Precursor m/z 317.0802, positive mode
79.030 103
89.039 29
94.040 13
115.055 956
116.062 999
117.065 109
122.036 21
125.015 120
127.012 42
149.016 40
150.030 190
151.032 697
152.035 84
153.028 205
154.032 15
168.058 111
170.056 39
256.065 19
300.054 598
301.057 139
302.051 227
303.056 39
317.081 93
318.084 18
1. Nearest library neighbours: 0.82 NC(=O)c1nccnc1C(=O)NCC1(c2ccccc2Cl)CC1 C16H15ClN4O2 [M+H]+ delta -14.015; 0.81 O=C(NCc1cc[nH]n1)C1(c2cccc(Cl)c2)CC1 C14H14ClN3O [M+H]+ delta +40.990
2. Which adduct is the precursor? [M+H]+
3. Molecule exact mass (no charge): 316.0727
4. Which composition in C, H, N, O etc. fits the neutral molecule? C15H13ClN4O2
5. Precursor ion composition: C15H14ClN4O2+
6. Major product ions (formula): 300.054 C15H11ClN3O2+; 168.058 C9H11ClN+; 151.032 C9H8Cl+; 150.030 C6H4N3O2+; 125.015 C7H6Cl+; 116.062 C9H8+; 115.055 C9H7+; 79.030 C4H3N2+
7. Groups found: amide, benzene ring, aryl chloride
8. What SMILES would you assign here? NC(=O)c1nccnc1C(=O)NC1CC1c1cccc(Cl)c1
9. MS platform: Bruker timsTOF Pro 2
10. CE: 20/40/60 eV combined
11. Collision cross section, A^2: 177.6
